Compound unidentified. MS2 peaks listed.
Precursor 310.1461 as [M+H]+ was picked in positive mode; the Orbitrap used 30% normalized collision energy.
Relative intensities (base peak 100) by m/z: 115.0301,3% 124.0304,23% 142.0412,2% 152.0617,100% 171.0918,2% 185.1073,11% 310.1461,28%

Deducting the [M+H]+ adduct from the precursor gives 310.1461 - 1.0073 = 309.1388 Da.
Filtering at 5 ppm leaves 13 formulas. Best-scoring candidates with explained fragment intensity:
C10H24N5O2PS 0.0 ppm, 100%
C17H16FN5 -0.5 ppm, 97%
C14H17F2N5O -4.2 ppm, 100%
Candidate C17H16FN5 preferred (-0.5 ppm, RDBE 12); candidates such as C14H17F2N5O achieve the same coverage only with more heteroatom kinds.
Fragments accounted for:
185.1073 C12H13N2+, loss of C5H4FN3
152.0617 C7H7FN3+, loss of C10H10N2
124.0304 C5H3FN3+, loss of C12H14N2
Substructures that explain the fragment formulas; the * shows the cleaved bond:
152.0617 *C1CN(c2ncc(F)cn2)C1
Correct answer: Fc1cnc(N2CC(n3c(C4CC4)nc4ccccc43)C2)nc1 with formula C17H16FN5
